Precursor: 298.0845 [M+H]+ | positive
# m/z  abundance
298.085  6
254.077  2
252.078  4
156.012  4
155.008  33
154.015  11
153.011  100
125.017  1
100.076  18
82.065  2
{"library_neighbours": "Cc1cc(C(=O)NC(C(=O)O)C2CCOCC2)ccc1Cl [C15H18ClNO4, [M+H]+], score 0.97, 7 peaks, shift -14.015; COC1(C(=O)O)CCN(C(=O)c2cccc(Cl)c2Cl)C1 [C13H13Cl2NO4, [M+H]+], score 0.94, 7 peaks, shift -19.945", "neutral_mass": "297.0768", "candidate_formulas": "C9H13F2N3O6 (-0.1 ppm), C14H16ClNO4 (+1.5 ppm), C8H8F5N7 (+3.7 ppm), C9H13F6NO3 (-9.2 ppm); 46 CHNOPSFCl formulas within 10 ppm", "formula": "C14H16ClNO4", "precursor_ion": "C14H17ClNO4+", "smiles": "N(C(=O)c1ccc(Cl)c(C)c1)C1(C(=O)O)CCOCC1", "name": "4-(4-chloro-3-methylbenzamido)oxane-4-carboxylic acid", "instrument": "Bruker timsTOF Pro 2", "collision_energy": "20 eV", "ccs": "165.7"}
